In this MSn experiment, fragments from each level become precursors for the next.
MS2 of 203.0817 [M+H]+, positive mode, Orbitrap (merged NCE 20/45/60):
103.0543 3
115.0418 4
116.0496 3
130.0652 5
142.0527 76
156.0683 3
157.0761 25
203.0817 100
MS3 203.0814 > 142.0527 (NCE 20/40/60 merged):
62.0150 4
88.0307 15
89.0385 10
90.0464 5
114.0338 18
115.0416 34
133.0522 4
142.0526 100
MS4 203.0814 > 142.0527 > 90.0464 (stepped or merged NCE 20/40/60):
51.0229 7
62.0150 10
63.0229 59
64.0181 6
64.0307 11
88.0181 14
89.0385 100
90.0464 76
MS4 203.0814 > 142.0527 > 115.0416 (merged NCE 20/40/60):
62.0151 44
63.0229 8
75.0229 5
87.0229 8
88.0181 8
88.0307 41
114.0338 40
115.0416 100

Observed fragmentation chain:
C11H11N2O2+ -(C2H5O2)-> C9H6N2+ -(C2N2)-> C7H6+
C11H11N2O2+ -(C2H5O2)-> C9H6N2+ -(CHN)-> C8H5N+
Formula: C11H10N2O2
Name: 1-methyl-4-phenyl-1H-Imidazole-2-carboxylic acid
Smiles: Cn1cc(-c2ccccc2)nc1C(=O)O
